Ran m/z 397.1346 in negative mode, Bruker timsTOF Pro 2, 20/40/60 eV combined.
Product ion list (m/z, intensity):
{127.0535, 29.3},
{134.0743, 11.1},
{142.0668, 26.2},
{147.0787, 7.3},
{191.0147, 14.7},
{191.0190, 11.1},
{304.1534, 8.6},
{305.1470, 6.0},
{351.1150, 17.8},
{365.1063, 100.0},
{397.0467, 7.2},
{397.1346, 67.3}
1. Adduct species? [M-H]-
2. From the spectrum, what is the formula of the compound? C20H22N4O3S
3. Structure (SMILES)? C1CC1c1n[nH]c(C2CC(OC)CN2S(=O)(=O)c2cccc3ccccc23)n1
4. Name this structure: 3-cyclopropyl-5-[(2S,4R)-4-methoxy-1-(naphthalene-1-sulfonyl)pyrrolidin-2-yl]-1H-1,2,4-triazole
